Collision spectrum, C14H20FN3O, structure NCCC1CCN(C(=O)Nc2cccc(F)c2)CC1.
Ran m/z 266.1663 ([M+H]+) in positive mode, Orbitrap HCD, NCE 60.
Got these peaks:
m/z       rel. int. assignment
-----------------------------
112.112   100       C7H14N+
67.054    29        C5H7+
155.118   20        C8H15N2O+
95.085    14        C7H11+
55.054    11        C4H7+
56.049    9         C3H6N+
84.081    8         C5H10N+
70.065    7         C4H8N+
